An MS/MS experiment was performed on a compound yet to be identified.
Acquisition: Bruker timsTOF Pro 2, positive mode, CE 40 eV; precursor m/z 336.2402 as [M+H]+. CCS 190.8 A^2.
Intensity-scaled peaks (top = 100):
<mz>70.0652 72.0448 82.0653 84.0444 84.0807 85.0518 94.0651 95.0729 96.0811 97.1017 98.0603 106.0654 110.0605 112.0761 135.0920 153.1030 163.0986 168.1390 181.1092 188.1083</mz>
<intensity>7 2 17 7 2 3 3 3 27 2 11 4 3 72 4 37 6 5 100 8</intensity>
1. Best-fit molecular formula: C17H29N5O2
2. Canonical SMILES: O=C(CCN1CCC(O)(Cn2ccnn2)C1)NCC1CCCCC1
